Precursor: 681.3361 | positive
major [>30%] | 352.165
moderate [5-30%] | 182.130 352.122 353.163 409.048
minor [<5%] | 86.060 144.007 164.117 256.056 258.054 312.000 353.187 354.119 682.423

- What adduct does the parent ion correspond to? [2M+Na]+
- Molecular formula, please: C18H23N3O3
- Precursor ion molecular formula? C36H46N6NaO6+
- Functional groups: amide; phenol; benzene ring; pyrazole
- Best-matching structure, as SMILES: Cc1ccc(O)c(NC(=O)C2CCOC2c2cnn(C(C)C)c2)c1
- Instrument: Bruker timsTOF Pro 2
- Collision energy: 20/40/60 eV combined
- CCS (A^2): 257.4
